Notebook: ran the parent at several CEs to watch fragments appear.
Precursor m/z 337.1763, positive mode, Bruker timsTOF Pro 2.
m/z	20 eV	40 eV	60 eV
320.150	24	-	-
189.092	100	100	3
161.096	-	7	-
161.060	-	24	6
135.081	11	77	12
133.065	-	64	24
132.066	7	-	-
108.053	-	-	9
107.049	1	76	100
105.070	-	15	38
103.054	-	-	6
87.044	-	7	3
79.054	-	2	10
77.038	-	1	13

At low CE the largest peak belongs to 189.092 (C12H13O2+); by high CE, 107.049 (C7H7O+) is largest.
ADDUCT	[M+H]+
FRAGMENTS	320.150 C17H22NO5+, 189.092 C12H13O2+, 161.060 C10H9O2+, 135.081 C9H11O+, 133.065 C9H9O+, 107.049 C7H7O+, 105.070 C8H9+, 79.054 C6H7+
FORMULA	C17H24N2O5
SMILES	CCOc1ccc(CC(CNC(=O)C2COCCO2)C(N)=O)cc1
NAME	3-[(1,4-dioxan-2-yl)formamido]-2-[(4-ethoxyphenyl)methyl]propanamide
